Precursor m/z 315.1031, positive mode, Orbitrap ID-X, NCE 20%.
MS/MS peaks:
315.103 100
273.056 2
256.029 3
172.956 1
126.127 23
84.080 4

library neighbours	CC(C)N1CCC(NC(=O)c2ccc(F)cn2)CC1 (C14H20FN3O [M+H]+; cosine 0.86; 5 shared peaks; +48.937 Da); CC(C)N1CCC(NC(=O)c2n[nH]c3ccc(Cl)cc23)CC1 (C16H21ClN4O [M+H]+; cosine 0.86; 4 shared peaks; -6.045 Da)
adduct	[M+H]+
neutral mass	314.0953
candidate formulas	C11H21ClFN2O3P (-1.3 ppm), C15H20Cl2N2O (+1.8 ppm), C14H20ClN2O2P (+2.3 ppm); 29 CHNOPSFCl formulas within 5 ppm
formula	C15H20Cl2N2O
precursor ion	C15H21Cl2N2O+
fragments	126.127 C8H16N+; 84.080 C5H10N+
diagnostic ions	84.080 = tetrahydropyridinium (piperidine type)
smiles	CC(C)N1CCC(NC(=O)c2c(Cl)cccc2Cl)CC1
